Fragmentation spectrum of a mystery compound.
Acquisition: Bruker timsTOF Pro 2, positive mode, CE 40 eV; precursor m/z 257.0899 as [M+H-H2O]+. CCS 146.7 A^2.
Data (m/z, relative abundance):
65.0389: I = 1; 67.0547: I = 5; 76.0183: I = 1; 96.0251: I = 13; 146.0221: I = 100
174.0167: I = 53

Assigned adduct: [M+H-H2O]+. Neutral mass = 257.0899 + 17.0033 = 274.0932 Da.
29 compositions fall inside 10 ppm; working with C12H13F3N2O2 (+1.0 ppm; RDBE 6).
Peak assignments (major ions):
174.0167 C7H3F3NO+, loss of C5H9N
146.0221 C6H3F3N+, loss of C6H9NO
67.0547 C5H7+, loss of C7H5F3N2O
Answer: C12H13F3N2O2, O=C(NCC(O)C1CC1)c1cccnc1C(F)(F)F
